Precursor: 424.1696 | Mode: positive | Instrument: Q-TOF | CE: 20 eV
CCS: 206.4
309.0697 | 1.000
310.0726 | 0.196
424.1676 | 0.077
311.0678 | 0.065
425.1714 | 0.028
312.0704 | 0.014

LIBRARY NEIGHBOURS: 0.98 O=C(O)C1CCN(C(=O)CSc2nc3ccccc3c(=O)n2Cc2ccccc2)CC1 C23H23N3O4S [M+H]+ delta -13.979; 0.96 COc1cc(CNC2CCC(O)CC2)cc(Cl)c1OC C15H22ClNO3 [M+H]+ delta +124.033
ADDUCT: [M+H]+
FORMULA: C23H25N3O3S
FRAGMENTS: 309.0697 C17H13N2O2S+
SMILES: Cc1ccc(-n2c(SCC(=O)N3CC(C)OC(C)C3)nc3ccccc3c2=O)cc1
